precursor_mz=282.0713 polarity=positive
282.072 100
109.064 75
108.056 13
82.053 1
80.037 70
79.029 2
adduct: [M+H]+
neutral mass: 281.0634
formula: C12H12FN3O2S
smiles: Cc1cc(F)ccc1S(=O)(=O)N(C)c1cnccn1
instrument: Bruker timsTOF Pro 2
collision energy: 20/40/60 eV combined
ccs: 160.1
